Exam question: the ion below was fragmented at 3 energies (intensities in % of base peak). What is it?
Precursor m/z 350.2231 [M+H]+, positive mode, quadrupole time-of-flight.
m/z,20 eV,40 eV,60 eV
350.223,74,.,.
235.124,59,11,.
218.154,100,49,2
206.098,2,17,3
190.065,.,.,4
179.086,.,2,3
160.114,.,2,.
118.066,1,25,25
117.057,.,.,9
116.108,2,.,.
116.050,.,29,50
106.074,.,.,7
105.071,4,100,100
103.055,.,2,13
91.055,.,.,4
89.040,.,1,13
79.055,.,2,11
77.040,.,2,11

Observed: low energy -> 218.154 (C14H20NO+) base peak; high energy -> 105.071 (C8H9+) base peak.
1. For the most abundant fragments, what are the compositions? 235.124 C16H15N2+; 218.154 C14H20NO+; 206.098 C15H12N+; 118.066 C8H8N+; 116.050 C8H6N+; 105.071 C8H9+; 103.055 C8H7+; 89.040 C7H5+
2. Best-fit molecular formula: C22H27N3O
3. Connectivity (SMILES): CC1CN(Cc2ccccc2CNCc2cccc(C#N)c2)CC(C)O1
